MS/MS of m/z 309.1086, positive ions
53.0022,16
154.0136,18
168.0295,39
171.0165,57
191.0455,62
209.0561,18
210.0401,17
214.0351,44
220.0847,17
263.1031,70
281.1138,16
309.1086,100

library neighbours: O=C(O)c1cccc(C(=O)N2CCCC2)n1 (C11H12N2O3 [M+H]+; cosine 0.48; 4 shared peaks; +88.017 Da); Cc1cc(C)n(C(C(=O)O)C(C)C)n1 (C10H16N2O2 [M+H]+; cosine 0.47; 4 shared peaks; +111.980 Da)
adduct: [M+H]+
formula: C14H16N2O6
precursor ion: C14H17N2O6+
smiles: COc1c2n(cc(C(=O)O)c1=O)CC1OCCC(C)N1C2=O
instrument: Orbitrap ID-X
collision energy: 60% (normalized)
